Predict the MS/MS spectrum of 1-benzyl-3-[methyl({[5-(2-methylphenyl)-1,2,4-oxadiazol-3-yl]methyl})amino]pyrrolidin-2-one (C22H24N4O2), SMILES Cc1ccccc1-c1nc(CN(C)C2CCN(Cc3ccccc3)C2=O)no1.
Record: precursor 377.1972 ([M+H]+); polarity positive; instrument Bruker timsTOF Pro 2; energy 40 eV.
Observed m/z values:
- above 30% of base peak: 217.134 [C13H17N2O+],189.139 [C12H17N2+],91.055 [C7H7+],72.081 [C4H10N+]
- 5-30%: 146.097 [C10H12N+],119.050 [C8H7O+],70.066 [C4H8N+]
- below 5%: 118.066 [C8H8N+]
CCS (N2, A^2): 193.1
